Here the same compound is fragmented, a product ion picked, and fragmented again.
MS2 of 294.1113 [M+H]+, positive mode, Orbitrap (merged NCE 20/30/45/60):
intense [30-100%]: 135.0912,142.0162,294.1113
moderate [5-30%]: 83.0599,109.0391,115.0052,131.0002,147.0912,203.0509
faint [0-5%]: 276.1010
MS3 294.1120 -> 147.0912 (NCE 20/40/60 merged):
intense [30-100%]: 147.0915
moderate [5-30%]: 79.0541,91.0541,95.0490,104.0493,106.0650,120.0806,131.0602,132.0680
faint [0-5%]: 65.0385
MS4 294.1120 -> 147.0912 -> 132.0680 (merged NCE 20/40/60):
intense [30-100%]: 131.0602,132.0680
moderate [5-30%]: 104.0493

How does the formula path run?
C13H17ClN5O+ -(C4H6ClN3O)-> C9H11N2+ -(CH3)-> C8H8N2+
{"formula": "C13H16ClN5O", "smiles": "Cn1nccc1C1(O)CCN(c2ncncc2Cl)CC1"}
